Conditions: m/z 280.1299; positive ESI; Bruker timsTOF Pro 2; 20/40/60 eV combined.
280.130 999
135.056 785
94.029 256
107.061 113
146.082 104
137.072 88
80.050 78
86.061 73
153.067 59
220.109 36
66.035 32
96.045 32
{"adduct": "[M+H]+", "candidate_formulas": "C10H18FN3O5 (-1.5 ppm), C13H17N3O4 (+2.6 ppm), C12H22ClNO4 (-4.0 ppm); 18 CHNOPSFCl formulas within 10 ppm", "formula": "C13H17N3O4", "neutral_losses": "C2H4O2 (acetic acid) to 220.109", "smiles": "Cc1ncc(C(=O)N2CCOCC2CC(=O)O)c(C)n1", "name": "2-[4-(2,4-dimethylpyrimidine-5-carbonyl)morpholin-3-yl]acetic acid"}
